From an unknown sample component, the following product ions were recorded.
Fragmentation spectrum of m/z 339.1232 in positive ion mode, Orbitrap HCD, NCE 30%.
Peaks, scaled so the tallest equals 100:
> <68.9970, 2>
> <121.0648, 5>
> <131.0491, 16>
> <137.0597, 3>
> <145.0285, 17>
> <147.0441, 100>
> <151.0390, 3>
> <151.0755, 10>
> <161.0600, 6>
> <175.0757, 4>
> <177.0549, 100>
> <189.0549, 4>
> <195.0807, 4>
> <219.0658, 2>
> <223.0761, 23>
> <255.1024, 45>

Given [M+H]+, one obtains M = 339.1232 - 1.0073 = 338.1159 Da.
Against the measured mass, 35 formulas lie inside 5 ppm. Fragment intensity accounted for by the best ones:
C13H18N6O3S -0.5 ppm, 100%
C20H18O5 +1.5 ppm, 100%
C14H19N4O4P +4.5 ppm, 100%
Candidate C20H18O5 preferred (+1.5 ppm, RDBE 12); candidates such as C13H18N6O3S achieve the same coverage only with more heteroatom kinds.
Proposed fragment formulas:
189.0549 C11H9O3+, loss of C9H10O2
177.0549 C10H9O3+, loss of C10H10O2; feruloyl acylium
175.0757 C11H11O2+, loss of C9H8O3
161.0600 C10H9O2+, loss of C10H10O3
151.0755 C9H11O2+, loss of C11H8O3
147.0441 C9H7O2+, loss of C11H12O3; coumaroyl acylium
145.0285 C9H5O2+, loss of C11H14O3
131.0491 C9H7O+, loss of C11H12O4
121.0648 C8H9O+, loss of C12H10O4
Chemical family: Linear diarylheptanoids
This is Demethoxycurcumin (C20H18O5): COc1cc(C=CC(=O)CC(=O)C=Cc2ccc(O)cc2)ccc1O
